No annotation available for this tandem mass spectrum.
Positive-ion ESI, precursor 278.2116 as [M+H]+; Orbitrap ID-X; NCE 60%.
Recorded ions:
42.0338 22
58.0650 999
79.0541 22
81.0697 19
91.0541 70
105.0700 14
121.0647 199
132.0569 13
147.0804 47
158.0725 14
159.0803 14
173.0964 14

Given [M+H]+, one obtains M = 278.2116 - 1.0073 = 277.2043 Da.
Within 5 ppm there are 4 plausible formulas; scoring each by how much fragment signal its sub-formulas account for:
C17H27NO2 +0.5 ppm, 97%
C10H27N7S -2.0 ppm, 72%
C14H28FNO3 -3.6 ppm, 71%
C12H28ClN5 +3.6 ppm, 90%
Formula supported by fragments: C17H27NO2, +0.5 ppm, RDBE 5.
Main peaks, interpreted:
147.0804 C10H11O+, loss of C7H17NO
121.0647 C8H9O+, loss of C9H19NO
91.0541 C7H7+, loss of C10H21NO2; benzyl/tropylium
58.0650 C3H8N+, loss of C14H20O2; dimethyliminium
Fragmentation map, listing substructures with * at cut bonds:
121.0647 *C(*)c1ccc(OC)cc1
58.0650 *CN(C)C
Final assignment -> venlafaxine, C17H27NO2, COc1ccc(C(CN(C)C)C2(O)CCCCC2)cc1
What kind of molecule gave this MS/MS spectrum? Anisoles
